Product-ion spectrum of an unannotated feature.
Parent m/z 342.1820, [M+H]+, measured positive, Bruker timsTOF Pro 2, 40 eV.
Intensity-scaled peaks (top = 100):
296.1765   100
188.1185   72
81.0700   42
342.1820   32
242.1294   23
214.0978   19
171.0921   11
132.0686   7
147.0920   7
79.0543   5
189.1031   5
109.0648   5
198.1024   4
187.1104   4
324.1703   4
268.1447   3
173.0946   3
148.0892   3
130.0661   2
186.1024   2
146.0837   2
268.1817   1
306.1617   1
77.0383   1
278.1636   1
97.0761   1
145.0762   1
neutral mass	341.1739
precursor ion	C19H24N3O3+
fragments	296.1765 C18H22N3O+, 242.1294 C14H16N3O+, 214.0978 C12H12N3O+, 188.1185 C11H14N3+, 171.0921 C11H11N2+, 109.0648 C7H9O+, 81.0700 C6H9+, 79.0543 C6H7+
neutral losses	CH2O2 (formic acid (or H2O + CO)) to 296.1765
formula	C19H23N3O3
rdbe	10
groups	carboxylic acid; amide; benzene ring; pyrazole
smiles	N(C(=O)C1CCC(C(=O)O)CC1)c1cccc(-n2nc(C)cc2C)c1
